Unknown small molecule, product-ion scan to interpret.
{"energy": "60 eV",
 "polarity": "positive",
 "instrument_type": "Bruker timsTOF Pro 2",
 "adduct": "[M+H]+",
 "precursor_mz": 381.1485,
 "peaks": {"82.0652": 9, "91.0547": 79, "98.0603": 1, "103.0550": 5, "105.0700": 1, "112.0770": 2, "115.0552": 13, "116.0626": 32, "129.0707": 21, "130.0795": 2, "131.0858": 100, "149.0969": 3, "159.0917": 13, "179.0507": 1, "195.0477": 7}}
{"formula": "C18H24N2O5S", "smiles": "O=C(O)CNC(=O)C1CCN(S(=O)(=O)c2ccc3c(c2)CCCC3)CC1"}
